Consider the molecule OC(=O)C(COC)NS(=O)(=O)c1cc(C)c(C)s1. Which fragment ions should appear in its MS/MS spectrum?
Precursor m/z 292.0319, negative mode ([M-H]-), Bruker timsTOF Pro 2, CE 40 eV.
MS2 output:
70.9964; 2
77.9662; 2
96.0042; 2
110.0202; 3
111.0274; 100
174.9891; 4
190.0003; 7
216.0156; 8
Ion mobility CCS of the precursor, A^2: 164.1
